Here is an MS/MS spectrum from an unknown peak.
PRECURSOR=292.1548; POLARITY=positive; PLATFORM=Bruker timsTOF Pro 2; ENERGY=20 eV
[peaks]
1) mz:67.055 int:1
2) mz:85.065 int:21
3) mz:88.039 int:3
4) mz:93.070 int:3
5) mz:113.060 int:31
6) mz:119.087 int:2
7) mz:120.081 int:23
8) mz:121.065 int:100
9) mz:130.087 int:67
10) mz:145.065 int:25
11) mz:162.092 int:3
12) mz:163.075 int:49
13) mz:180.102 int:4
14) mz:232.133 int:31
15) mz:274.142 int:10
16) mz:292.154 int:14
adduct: [M+H]+
formula: C16H21NO4
smiles: Cc1ccccc1C(CC(=O)O)NC(=O)C1CCOCC1
name: 3-(2-methylphenyl)-3-[(oxan-4-yl)formamido]propanoic acid
